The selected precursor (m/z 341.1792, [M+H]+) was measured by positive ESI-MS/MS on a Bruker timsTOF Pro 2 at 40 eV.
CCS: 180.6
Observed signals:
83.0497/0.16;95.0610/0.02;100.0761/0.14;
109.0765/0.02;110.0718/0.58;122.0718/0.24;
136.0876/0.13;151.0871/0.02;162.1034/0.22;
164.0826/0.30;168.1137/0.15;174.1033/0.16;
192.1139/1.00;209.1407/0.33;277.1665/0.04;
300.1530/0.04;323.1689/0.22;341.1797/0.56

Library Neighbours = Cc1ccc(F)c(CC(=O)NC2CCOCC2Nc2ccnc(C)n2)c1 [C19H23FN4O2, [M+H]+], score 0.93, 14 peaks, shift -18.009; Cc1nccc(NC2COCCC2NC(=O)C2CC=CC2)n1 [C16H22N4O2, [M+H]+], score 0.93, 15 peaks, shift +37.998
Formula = C16H22F2N4O2
Smiles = Cc1nccc(NC2COCCC2NC(=O)CC2CC(F)(F)C2)n1
